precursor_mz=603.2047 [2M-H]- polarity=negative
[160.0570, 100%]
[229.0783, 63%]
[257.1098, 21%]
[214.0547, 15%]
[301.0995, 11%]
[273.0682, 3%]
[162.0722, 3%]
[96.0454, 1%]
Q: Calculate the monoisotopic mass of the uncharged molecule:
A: 302.1067
Q: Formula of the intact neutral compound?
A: C16H15FN2O3
Q: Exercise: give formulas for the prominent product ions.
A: 257.1098 C15H14FN2O-; 229.0783 C13H10FN2O-; 160.0570 C10H7FN-
Q: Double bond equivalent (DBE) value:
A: 10
Q: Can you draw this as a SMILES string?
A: c1c(F)ccc2cc(C(=O)NC3(C(=O)O)CCC3)c(C)nc12
Q: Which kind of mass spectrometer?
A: Bruker timsTOF Pro 2
Q: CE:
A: 60 eV
Q: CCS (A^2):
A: 238.6
